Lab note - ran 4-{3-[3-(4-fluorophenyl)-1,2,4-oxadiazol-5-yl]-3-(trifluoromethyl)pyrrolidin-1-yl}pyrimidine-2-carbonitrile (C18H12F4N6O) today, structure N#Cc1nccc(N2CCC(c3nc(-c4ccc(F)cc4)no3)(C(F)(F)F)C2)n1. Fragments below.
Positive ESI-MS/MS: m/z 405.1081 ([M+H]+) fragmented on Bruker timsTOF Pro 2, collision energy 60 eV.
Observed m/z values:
pic 95.029 / 8 <C6H4F+>
pic 104.024 / 8 <C5H2N3+>
pic 133.051 / 100 <C6H5N4+>
pic 149.051 / 11 <C8H6FN2+>
pic 173.083 / 9
pic 221.064 / 7 <C10H7F2N4+>
pic 241.070 / 28
CCS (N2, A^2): 195.8
